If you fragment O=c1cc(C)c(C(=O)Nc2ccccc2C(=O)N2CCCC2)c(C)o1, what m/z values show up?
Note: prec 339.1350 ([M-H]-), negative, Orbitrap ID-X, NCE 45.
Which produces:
41.0028[6] | 79.0547[26]
81.0340[26] | 105.0340[10]
120.0448[13] | 123.0445[100]
135.0557[8] | 149.0236[20]
189.1024[39] | 213.1025[7]
225.0788[8] | 339.1339[6]
